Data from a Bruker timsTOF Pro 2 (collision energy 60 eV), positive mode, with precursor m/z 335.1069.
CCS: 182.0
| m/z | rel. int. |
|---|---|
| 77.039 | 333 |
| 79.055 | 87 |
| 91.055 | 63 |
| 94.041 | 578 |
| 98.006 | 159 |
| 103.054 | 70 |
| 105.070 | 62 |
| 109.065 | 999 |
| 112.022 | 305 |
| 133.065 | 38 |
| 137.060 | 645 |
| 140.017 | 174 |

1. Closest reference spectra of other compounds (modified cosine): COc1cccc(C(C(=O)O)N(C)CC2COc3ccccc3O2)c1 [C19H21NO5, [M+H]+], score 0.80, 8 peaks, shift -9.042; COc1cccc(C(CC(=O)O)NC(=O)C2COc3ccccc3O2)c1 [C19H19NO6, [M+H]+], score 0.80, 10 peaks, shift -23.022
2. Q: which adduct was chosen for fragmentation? [M+H]+
3. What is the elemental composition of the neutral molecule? C16H18N2O4S
4. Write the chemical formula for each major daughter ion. 137.060 C8H9O2+; 112.022 C5H6NS+; 109.065 C7H9O+; 94.041 C6H6O+; 77.039 C6H5+
5. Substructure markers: 91.055 = benzyl/tropylium; 77.039 = phenyl
6. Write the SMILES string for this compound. COc1ccc(C(CC(=O)O)NC(=O)CCc2nccs2)cc1
